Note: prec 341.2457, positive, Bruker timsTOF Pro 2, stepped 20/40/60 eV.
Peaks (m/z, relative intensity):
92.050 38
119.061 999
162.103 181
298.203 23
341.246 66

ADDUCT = [M+H]+
NEUTRAL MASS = 340.2375
FORMULA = C19H28N6
FRAGMENTS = 162.103 C9H12N3+; 119.061 C7H7N2+; 92.050 C6H6N+
GROUPS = tertiary amine, nitrile, piperidine, pyrazole
SMILES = CN(Cc1cc(C#N)n(C)c1)CC1CCCN(C)C1c1ccnn1C
